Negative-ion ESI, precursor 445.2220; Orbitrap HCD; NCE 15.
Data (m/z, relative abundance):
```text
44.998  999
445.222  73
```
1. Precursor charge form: [M+HCOO]-
2. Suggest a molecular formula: C24H32O5
3. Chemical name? deprodone propionate
4. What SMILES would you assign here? CCC(=O)OC1(C(C)=O)CCC2C3CCC4=CC(=O)C=CC4(C)C3C(O)CC21C
